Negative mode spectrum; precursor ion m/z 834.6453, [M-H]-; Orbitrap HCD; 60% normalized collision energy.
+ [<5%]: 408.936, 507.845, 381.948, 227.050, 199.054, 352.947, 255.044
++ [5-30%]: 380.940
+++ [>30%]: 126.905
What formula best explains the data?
C20H8I4O5
What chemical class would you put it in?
1-benzopyrans
Inferred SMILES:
c1ccc2c(c1)C(=O)OC21c2cc(I)c(O)c(I)c2Oc2c1cc(I)c(O)c2I
Which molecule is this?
Erythrosin B
